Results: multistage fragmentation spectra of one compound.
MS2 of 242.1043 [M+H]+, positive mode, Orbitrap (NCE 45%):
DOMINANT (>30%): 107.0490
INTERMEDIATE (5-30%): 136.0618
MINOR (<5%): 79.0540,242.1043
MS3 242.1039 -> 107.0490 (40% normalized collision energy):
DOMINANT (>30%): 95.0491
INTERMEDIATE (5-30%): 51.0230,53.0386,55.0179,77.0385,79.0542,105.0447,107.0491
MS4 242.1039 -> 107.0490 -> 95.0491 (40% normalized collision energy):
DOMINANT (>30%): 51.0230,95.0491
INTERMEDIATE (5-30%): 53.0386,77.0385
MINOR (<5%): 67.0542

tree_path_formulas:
C12H12N5O+ -(C5H5N5)-> C7H7O+ -(C)-> C6H7O+
FORMULA	C12H11N5O
SMILES	Oc1cccc(CNc2ncnc3nc[nH]c23)c1
